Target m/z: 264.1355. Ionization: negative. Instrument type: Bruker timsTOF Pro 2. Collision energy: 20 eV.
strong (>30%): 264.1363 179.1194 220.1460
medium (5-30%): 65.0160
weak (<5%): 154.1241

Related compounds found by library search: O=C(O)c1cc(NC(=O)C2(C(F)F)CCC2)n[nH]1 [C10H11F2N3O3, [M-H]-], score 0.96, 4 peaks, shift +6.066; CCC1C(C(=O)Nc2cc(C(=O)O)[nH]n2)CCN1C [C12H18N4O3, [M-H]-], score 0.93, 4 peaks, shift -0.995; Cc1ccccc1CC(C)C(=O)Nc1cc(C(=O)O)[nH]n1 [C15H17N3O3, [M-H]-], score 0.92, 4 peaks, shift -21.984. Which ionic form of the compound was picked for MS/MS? [M-H]-. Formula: C13H19N3O3. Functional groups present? carboxylic acid, amide, pyrazole. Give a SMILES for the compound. CC1(C(=O)Nc2cc(C(=O)O)[nH]n2)CCCCCC1.
